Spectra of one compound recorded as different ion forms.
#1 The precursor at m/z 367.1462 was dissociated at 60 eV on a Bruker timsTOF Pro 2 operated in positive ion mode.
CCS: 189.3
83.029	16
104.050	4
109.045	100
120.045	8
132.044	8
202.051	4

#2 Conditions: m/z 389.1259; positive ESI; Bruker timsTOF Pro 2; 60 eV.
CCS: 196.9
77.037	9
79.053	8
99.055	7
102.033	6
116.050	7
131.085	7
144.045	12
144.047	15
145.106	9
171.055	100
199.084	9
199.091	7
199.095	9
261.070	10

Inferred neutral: 366.1389 from 367.1462 as [M+H]+; 366.1367 from 389.1259 as [M+Na]+
formula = C21H19FN2O3
fragments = from the [M+Na]+ precursor, 199.095 C11H14NNaO+, 199.084 C10H12N2NaO+, 171.055 C10H7N2O+, 144.045 C9H6NO+, 131.085 C10H11+
smiles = C=CCN(Cc1ccccc1F)C(=O)c1ccc(N2C(=O)CCC2=O)cc1
